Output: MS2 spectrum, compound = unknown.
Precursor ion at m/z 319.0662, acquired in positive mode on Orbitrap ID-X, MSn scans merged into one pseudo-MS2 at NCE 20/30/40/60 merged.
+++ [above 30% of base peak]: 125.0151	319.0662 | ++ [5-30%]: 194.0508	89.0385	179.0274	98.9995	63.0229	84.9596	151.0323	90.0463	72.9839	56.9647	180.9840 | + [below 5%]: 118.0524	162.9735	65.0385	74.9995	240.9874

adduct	[M+H]+
formula	C16H15ClN2OS
groups	methoxy, thioether, benzene ring, imidazole, aryl chloride
smiles	COc1ccc2c(c1)nc(SCc1ccc(Cl)cc1)n2C
name	2-[(4-chlorophenyl)methylthio]-5-methoxy-1-methylbenzimidazole
